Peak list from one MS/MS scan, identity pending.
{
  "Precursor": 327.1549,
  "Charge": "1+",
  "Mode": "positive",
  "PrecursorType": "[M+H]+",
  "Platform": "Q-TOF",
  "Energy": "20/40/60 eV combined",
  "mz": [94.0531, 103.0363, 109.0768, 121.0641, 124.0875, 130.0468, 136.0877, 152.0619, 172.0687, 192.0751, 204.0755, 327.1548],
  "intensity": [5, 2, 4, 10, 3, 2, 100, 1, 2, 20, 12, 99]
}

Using [M+H]+, the arithmetic 327.1549 - 1.0073 gives 326.1476 Da for M.
Formula: C14H17F3N6, +2.9 ppm, RDBE 8 (one of 44 candidates at 10 ppm).
Main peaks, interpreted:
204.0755 C8H9F3N3+, loss of C6H9N3
192.0751 C7H9F3N3+, loss of C7H9N3
136.0877 C7H10N3+, loss of C7H8F3N3
124.0875 C6H10N3+, loss of C8H8F3N3
109.0768 C6H9N2+, loss of C8H9F3N4
Fragment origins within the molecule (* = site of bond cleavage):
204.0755 *Cc1nnc2n1CCC(C(F)(F)F)C2
192.0751 *c1nnc2n1CCC(C(F)(F)F)C2
136.0877 *CNc1cc(CC)ncn1
124.0875 *Nc1cc(CC)ncn1
Match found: C14H17F3N6 / CCc1cc(NCc2nnc3n2CCC(C(F)(F)F)C3)ncn1
